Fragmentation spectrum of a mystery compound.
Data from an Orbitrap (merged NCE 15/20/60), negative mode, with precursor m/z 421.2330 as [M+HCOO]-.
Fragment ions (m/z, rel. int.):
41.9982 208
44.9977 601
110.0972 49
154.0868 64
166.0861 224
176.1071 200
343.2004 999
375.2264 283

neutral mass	376.2362
precursor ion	C22H33N2O6-
fragments	375.2264 C21H31N2O4-; 343.2004 C20H27N2O3-; 166.0861 C9H12NO2-; 44.9977 CHO2-; 41.9982 CNO-
formula	C21H32N2O4
rdbe	7
smiles	COC(=O)C(CC(C)C)NC(=O)CCNC(=O)c1ccc(C(C)(C)C)cc1
